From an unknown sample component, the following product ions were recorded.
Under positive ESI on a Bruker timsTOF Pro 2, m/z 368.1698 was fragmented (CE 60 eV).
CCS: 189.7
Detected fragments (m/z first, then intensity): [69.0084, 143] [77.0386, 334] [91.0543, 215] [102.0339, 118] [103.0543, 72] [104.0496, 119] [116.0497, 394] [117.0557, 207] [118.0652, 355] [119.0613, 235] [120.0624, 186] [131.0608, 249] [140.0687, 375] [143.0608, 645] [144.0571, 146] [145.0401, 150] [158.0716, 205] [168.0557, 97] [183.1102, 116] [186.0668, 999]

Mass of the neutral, [M+H]+ basis: 368.1698 - 1.0073 = 367.1625 Da
formula_candidates=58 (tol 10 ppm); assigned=C17H20F3N5O; error=+1.4 ppm; rdbe=9
Peak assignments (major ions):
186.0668 C10H8N3O+, loss of C7H13F3N2
158.0716 C9H8N3+, loss of C8H13F3N2O
143.0608 C9H7N2+, loss of C8H14F3N3O
140.0687 C5H9F3N+, loss of C12H12N4O
120.0624 C5H8F2N+, loss of C12H13FN4O
77.0386 C6H5+, loss of C11H16F3N5O; phenyl
69.0084 C2HN2O+, loss of C15H20F3N3
For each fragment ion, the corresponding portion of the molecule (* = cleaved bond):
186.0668 *C(=O)Nc1ccn(-c2ccccc2)n1
158.0716 *Nc1ccn(-c2ccccc2)n1
143.0608 *c1ccn(-c2ccccc2)n1
77.0386 *c1ccccc1
Note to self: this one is CC(N1CCN(C(=O)Nc2ccn(-c3ccccc3)n2)CC1)C(F)(F)F, C17H20F3N5O.
